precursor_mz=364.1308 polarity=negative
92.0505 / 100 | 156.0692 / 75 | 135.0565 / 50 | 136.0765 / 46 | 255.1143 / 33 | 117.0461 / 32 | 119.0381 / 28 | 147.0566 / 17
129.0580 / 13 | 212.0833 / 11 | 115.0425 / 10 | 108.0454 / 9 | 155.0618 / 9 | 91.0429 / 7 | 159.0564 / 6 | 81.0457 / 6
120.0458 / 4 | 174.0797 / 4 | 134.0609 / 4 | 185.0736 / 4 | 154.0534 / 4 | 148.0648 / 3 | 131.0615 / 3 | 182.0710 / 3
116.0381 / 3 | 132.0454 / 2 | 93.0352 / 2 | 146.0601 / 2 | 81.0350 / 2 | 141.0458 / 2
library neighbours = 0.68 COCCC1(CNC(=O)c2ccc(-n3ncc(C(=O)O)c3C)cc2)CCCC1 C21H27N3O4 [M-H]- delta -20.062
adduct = [M-H]-
candidate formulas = C12H21ClFN7O3 (+0.6 ppm), C13H25ClN5O3P (-0.8 ppm), C20H19N3O4 (+1.4 ppm), C8H22F3N9S2 (-3.0 ppm), C15H28ClN3OS2 (+5.1 ppm); 90 CHNOPSFCl formulas within 10 ppm
formula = C20H19N3O4
precursor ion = C20H18N3O4-
smiles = c1(C2CCCN2C(=O)c2ccc(-n3ncc(C(=O)O)c3C)cc2)ccco1
instrument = Bruker timsTOF Pro 2
collision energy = 60 eV
ccs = 203.9
